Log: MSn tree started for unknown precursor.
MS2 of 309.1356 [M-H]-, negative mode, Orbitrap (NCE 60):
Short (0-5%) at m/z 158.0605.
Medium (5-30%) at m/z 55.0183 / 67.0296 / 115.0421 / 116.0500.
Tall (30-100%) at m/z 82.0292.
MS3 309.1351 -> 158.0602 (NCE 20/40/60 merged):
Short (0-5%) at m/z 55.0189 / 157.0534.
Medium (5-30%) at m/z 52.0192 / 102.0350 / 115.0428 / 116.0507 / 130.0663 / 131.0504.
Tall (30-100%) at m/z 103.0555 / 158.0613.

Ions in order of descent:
C17H17N4O2- -(C7H9N3O)-> C10H8NO-
Which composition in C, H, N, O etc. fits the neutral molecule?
C17H18N4O2
Annotation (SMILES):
Cc1onc(-c2ccccc2)c1C(=O)NCCCn1ccnc1
